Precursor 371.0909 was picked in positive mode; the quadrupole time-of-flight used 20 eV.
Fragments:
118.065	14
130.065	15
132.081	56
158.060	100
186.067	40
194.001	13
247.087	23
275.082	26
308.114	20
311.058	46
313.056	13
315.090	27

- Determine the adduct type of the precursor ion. [M+H]+
- Mass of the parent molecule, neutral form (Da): 370.0833
- Formula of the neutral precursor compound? C18H15ClN4O3
- Give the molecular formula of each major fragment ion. 194.001 C9H5ClNO2+, 186.067 C10H8N3O+
- Give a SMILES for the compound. COC(=O)c1ccc(Cl)c(NC(=O)c2cn(-c3ccc(C)cc3)nn2)c1
